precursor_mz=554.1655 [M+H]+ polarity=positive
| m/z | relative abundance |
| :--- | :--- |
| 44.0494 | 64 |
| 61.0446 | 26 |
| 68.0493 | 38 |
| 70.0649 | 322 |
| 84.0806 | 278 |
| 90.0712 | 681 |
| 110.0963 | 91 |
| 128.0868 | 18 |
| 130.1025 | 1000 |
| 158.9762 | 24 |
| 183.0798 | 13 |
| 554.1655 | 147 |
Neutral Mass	553.1587
Formula	C31H30Cl2FNO3
Diagnostic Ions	70.0649 = pyrrolinium (proline/pyrrolidine immonium)
Class	Linear diarylheptanoids
Smiles	C(F)CCN1CCC(Oc2ccc(C3=C(c4ccc(Cl)cc4Cl)CCCc4cc(C(=O)O)ccc43)cc2)C1
Name	Amcenestrant
Instrument	Orbitrap ID-X
Collision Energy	stepped or merged NCE 20/45/60
